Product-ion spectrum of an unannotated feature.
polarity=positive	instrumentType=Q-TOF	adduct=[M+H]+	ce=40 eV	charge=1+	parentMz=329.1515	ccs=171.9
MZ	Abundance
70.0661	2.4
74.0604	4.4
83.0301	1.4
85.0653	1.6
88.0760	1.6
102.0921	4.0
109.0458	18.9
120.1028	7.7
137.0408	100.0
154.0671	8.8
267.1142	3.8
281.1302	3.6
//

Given [M+H]+, one obtains M = 329.1515 - 1.0073 = 328.1442 Da.
50 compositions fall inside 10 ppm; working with C15H21FN2O5 (+2.4 ppm; RDBE 6).
Which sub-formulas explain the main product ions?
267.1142 C13H16FN2O3+, loss of C2H6O2
154.0671 C8H9FNO+, loss of C7H13NO4
137.0408 C8H6FO+, loss of C7H16N2O4
120.1028 C5H14NO2+, loss of C10H8FNO3
109.0458 C7H6F+, loss of C8H16N2O5; fluorobenzyl
102.0921 C5H12NO+, loss of C10H10FNO4
74.0604 C3H8NO+, loss of C12H14FNO4
Substructure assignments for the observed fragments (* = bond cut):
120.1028 *NC(CO)CCOC
102.0921 *CC(CCOC)N*
74.0604 *CC(CO)N*
Confirmed: COCCC(CO)NC(=O)NCc1cc(F)cc2c1OCOC2 (C15H21FN2O5).
